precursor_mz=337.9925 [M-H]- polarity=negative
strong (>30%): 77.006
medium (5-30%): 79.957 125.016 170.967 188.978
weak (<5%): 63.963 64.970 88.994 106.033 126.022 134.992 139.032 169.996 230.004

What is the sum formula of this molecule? C11H14ClNO5S2
What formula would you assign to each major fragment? 188.978 C7H6ClO2S-; 125.016 C7H6Cl-; 77.006 C2H5OS-
RDB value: 5
Which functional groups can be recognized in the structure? carboxylic acid; sulfonamide; benzene ring; aryl chloride
Canonical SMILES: Cc1c(C(=O)O)cc(Cl)cc1S(=O)(=O)NCC[S+](C)[O-]
Q: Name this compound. 5-chloro-3-[(2-methanesulfinylethyl)sulfamoyl]-2-methylbenzoic acid
MS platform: Bruker timsTOF Pro 2
CE: 60 eV
Collision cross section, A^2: 165.6
